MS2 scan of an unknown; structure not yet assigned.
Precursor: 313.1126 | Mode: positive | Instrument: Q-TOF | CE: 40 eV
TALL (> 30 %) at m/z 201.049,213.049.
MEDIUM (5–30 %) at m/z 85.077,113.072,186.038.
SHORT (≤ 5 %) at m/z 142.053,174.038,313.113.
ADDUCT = [M+H]+
NEUTRAL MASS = 312.1045
PRECURSOR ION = C16H17N4OS+
FRAGMENTS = 213.049 C12H9N2S+, 201.049 C11H9N2S+, 113.072 C5H9N2O+, 85.077 C4H9N2+
FORMULA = C16H16N4OS
SMILES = O=C1CN(Cc2c(-c3ccccc3)nc3sccn23)CCN1
